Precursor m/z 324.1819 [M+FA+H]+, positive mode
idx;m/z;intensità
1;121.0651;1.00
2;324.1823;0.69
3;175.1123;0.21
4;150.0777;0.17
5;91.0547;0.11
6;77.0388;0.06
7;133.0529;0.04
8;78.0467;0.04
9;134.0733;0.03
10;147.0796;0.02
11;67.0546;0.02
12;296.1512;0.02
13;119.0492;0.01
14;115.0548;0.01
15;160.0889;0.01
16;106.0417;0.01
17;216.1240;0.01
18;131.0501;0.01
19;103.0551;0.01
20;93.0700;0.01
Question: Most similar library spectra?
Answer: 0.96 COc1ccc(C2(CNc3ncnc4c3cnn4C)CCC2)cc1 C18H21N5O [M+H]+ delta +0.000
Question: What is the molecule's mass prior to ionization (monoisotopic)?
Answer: 277.1678
Question: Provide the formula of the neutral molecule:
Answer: C16H23NO3
Question: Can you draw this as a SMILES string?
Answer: COc1ccc(C2CC(C)N(CCCC(=O)O)C2)cc1
Question: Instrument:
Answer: Bruker timsTOF Pro 2
Question: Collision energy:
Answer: stepped 20/40/60 eV
Question: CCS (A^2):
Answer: 175.3
